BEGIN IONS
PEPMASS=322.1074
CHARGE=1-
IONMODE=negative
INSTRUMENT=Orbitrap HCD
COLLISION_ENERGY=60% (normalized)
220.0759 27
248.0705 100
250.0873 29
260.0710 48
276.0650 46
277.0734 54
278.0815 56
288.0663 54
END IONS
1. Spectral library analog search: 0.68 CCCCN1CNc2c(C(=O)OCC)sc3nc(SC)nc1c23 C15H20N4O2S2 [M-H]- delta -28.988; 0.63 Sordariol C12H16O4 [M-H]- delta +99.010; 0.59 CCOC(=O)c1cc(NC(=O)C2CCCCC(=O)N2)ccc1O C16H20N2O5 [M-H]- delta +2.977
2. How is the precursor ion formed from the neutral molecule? [M]-
3. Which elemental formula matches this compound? C19H16NO4+
4. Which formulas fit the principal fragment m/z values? 288.0663 C18H10NO3-, 278.0815 C17H12NO3-, 248.0705 C16H10NO2-
5. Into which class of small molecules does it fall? Alkaloids and derivatives > Protoberberine alkaloids and derivatives
6. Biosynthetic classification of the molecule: Alkaloids / Tyrosine alkaloids
7. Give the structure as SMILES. COc1cc2c(cc1O)CC[n+]1cc3c4c(ccc3cc1-2)OCO4
8. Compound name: Groenlandicine
9. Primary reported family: Ranunculaceae
